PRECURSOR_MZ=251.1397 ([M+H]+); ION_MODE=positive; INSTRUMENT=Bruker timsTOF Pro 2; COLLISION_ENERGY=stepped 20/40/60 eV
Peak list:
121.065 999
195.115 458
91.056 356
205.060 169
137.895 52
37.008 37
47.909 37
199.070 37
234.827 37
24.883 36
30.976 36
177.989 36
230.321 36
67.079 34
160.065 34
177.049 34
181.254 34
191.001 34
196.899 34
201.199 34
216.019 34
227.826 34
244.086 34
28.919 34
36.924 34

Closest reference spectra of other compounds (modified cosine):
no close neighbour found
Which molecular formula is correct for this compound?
C13H18N2O3
Diagnostic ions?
91.056 = benzyl/tropylium
Unsaturation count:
6
Functional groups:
amide, methoxy, benzene ring
Predicted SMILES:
CCC(=O)NCC(=O)NCc1cccc(OC)c1
